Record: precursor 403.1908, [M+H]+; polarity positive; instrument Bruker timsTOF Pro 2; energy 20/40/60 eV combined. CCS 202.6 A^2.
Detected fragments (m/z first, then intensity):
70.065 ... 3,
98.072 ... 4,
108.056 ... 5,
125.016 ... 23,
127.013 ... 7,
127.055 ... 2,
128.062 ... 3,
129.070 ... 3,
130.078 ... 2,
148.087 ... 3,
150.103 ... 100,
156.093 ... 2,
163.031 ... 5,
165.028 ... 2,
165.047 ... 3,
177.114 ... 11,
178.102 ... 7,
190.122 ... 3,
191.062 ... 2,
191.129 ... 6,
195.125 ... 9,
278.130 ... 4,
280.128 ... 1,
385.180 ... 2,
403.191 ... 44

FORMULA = C21H27ClN4O2
RDBE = 10
NAME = 3-({[4-(4-chlorophenyl)oxan-4-yl]methyl}amino)-1-(1-methyl-1H-pyrazol-3-yl)piperidin-2-one
SMILES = Cn1ccc(N2CCCC(NCC3(c4ccc(Cl)cc4)CCOCC3)C2=O)n1
